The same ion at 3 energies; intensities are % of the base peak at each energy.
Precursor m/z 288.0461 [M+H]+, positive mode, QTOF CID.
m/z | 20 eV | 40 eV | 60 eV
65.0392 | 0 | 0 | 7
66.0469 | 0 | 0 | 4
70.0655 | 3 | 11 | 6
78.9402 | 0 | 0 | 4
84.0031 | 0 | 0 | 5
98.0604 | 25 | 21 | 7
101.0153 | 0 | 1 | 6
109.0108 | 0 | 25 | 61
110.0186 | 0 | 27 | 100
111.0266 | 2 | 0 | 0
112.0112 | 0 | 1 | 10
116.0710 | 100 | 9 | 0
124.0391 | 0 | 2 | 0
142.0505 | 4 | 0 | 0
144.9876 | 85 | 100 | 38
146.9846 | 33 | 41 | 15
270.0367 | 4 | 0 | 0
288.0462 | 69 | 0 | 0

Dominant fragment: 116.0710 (C5H10NO2+) at low energy, 110.0186 (C6H6S+) at high energy.
Fragments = 144.9876 C6H6ClS+, 116.0710 C5H10NO2+, 110.0186 C6H6S+, 109.0108 C6H5S+, 98.0604 C5H8NO+, 70.0655 C4H8N+
Formula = C12H14ClNO3S
Smiles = CC(C(=O)N1CCC(C(=O)O)C1)c1ccc(Cl)s1
